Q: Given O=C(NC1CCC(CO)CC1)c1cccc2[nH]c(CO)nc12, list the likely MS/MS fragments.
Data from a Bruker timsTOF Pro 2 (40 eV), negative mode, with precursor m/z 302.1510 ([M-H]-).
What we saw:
Large (30-100%): 117.0461, 272.1402 | Medium (5-30%): 160.0510, 270.1247, 302.1499 | Small (0-5%): 126.0921
